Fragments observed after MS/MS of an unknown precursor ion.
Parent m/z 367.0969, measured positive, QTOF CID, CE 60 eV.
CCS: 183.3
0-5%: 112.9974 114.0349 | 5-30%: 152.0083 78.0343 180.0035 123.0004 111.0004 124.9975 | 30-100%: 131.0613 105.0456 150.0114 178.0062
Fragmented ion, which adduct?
[M+H]+
Molecular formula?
C19H15ClN4O2
Any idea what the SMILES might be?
n1c(CNC(=O)c2c(-c3ccccc3Cl)noc2C)cn2ccccc12
